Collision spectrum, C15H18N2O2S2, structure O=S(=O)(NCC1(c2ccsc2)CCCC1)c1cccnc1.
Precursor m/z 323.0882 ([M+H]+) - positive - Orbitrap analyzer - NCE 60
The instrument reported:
        MZ          I        Ion
    67.054          4      C5H7+
    78.033          7     C5H4N+
    79.041         27     C5H5N+
    79.054          4      C6H7+
    81.070         13      C6H9+
    96.044         13
    97.010        100     C5H5S+
   111.031          3
   144.011          2  C5H6NO2S+
   159.022         58 C5H7N2O2S+
   171.022          6 C6H7N2O2S+
   180.084          4  C10H14NS+
